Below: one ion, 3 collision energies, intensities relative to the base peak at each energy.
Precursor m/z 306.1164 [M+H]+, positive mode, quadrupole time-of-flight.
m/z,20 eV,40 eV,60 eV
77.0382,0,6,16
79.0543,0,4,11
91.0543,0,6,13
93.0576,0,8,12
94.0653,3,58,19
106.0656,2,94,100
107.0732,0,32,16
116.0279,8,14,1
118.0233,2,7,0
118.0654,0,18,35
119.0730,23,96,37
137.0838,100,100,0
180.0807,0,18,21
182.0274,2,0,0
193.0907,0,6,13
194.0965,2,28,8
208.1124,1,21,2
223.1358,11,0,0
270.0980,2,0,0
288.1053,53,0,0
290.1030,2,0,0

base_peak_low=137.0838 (C8H11NO+); base_peak_high=106.0656 (C7H8N+)
- For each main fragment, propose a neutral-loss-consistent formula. 288.1053 C16H18NO2S+; 137.0838 C8H11NO+; 119.0730 C8H9N+; 118.0654 C8H8N+; 107.0732 C7H9N+; 106.0656 C7H8N+; 94.0653 C6H8N+; 93.0576 C6H7N+
- Formula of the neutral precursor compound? C16H19NO3S
- Structure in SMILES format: c1(CC)cccc(S(=O)(=O)Nc2cccc(CCO)c2)c1
